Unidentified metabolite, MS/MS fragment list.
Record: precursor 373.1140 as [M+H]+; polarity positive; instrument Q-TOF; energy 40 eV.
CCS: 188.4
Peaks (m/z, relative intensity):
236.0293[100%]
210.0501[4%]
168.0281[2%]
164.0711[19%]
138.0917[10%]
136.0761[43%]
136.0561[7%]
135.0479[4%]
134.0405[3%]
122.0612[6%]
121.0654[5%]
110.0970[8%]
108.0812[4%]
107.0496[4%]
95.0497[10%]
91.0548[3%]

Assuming [M+H]+, what neutral mass results? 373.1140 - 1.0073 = 372.1067 Da.
129 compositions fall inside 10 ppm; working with C18H17FN4O2S (+3.0 ppm; RDBE 12).
My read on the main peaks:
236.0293 C10H7FN3OS+, loss of C8H11NO
210.0501 C9H9FN3S+, loss of C9H9NO2
164.0711 C9H10NO2+, loss of C9H8FN3S
138.0917 C8H12NO+, loss of C10H6FN3OS
136.0761 C8H10NO+, loss of C10H8FN3OS
110.0970 C7H12N+, loss of C11H6FN3O2S
108.0812 C7H10N+, loss of C11H8FN3O2S
107.0496 C7H7O+, loss of C11H11FN4OS
95.0497 C6H7O+, loss of C12H11FN4OS
Substructures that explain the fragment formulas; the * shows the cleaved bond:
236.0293 *C(=O)Nc1nnc(-c2cc(F)ccc2C)s1
210.0501 *Nc1nnc(-c2cc(F)ccc2C)s1
164.0711 *C(=O)N1CCCc2occc2C1
138.0917 *N1CCCc2occc2C1
Hence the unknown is Cc1ccc(F)cc1-c1nnc(NC(=O)N2CCCc3occc3C2)s1, corresponding to C18H17FN4O2S.
